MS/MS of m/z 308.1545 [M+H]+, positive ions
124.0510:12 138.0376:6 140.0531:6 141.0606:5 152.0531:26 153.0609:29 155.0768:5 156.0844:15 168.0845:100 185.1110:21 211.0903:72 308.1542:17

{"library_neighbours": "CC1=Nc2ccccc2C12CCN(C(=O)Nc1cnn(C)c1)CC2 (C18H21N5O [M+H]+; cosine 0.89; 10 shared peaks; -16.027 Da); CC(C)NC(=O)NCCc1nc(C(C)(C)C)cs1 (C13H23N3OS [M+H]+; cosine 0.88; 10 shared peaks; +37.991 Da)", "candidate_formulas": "C14H27ClNO2P (+1.4 ppm), C8H20F3N5O4 (+1.6 ppm), C14H21N5OS (+1.8 ppm), C11H22FN5O2S (-2.0 ppm), C11H25N5OS2 (-9.2 ppm); 22 CHNOPSFCl formulas within 10 ppm", "formula": "C14H21N5OS", "fragments": "211.0903 C10H15N2OS+; 168.0845 C9H14NS+; 153.0609 C8H11NS+", "smiles": "Cn1cc(NC(=O)NCCc2nc(C(C)(C)C)cs2)cn1", "instrument": "Bruker timsTOF Pro 2", "collision_energy": "stepped 20/40/60 eV", "ccs": "177.4"}
